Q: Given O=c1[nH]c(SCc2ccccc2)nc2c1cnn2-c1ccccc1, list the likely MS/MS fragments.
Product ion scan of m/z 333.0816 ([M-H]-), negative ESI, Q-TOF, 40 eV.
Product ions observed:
- x=92.050 y=2
- x=117.046 y=2
- x=141.046 y=15
- x=143.061 y=32
- x=168.057 y=43
- x=184.051 y=15
- x=211.062 y=30 C11H7N4O-
- x=232.088 y=2
- x=242.027 y=5 C11H6N4OS-
- x=299.094 y=100
- x=333.081 y=4 C18H13N4OS-
